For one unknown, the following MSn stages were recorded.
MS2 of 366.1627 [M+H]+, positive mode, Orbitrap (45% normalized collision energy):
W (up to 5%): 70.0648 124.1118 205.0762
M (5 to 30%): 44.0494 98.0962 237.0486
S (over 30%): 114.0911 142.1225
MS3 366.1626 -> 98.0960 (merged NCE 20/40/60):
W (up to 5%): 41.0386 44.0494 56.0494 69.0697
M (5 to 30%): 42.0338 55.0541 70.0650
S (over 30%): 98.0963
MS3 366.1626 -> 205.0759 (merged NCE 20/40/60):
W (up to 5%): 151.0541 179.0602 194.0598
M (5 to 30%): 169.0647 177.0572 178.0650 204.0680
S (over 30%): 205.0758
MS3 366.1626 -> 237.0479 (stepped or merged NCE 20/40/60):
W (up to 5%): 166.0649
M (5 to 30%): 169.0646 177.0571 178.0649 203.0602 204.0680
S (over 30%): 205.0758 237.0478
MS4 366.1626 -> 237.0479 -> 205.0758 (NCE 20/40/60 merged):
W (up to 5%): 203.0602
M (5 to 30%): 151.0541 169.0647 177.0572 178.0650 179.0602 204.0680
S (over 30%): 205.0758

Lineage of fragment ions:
C21H24N3OS+ -(C15H12N2OS)-> C6H12N+
C21H24N3OS+ -(C7H15NOS)-> C14H9N2+
C21H24N3OS+ -(C7H15NO)-> C14H9N2S+ -(S)-> C14H9N2+
Question: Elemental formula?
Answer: C21H23N3OS
Question: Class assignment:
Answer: Phenothiazines
Question: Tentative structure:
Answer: N#Cc1ccc2c(c1)N(CCCN1CCC(O)CC1)c1ccccc1S2
Question: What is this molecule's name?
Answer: periciazine
